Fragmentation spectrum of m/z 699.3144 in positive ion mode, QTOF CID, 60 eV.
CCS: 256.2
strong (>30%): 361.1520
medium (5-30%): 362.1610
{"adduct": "[2M+Na]+", "formula": "C20H22N2O3", "fragments": "361.1520 C20H22N2NaO3+", "smiles": "Cc1cccc(Oc2ccc(NC(=O)C3CC4CCC3O4)cn2)c1C"}
